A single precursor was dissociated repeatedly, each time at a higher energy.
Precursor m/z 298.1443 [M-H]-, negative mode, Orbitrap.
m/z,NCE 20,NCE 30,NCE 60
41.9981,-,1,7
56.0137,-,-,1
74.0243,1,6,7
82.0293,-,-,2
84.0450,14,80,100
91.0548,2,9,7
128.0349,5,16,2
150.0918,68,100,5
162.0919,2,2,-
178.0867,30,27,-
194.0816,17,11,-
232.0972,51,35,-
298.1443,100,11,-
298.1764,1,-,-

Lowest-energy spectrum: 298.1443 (C18H20NO3-) on top. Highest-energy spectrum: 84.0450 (C4H6NO-) on top.
1. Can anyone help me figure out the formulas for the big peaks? 232.0972 C13H14NO3-; 194.0816 C10H12NO3-; 178.0867 C10H12NO2-; 150.0918 C9H12NO-; 128.0349 C5H6NO3-; 84.0450 C4H6NO-
2. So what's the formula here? C18H21NO3
3. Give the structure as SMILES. O=C(O)CN(CCc1ccccc1)C(=O)C1CC2C=CC1C2
4. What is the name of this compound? 2-(1-{bicyclo[2.2.1]hept-5-en-2-yl}-N-(2-phenylethyl)formamido)acetic acid
